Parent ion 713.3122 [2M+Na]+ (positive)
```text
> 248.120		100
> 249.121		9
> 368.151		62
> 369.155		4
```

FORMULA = C17H23N5OS
FRAGMENTS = 368.151 C17H23N5NaOS+, 248.120 C11H19N3NaS+
SMILES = Cc1ncsc1CN(C)CC1CCN(C(=O)Nc2cccnc2)C1
INSTRUMENT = Bruker timsTOF Pro 2
COLLISION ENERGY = 60 eV
CCS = 249.6
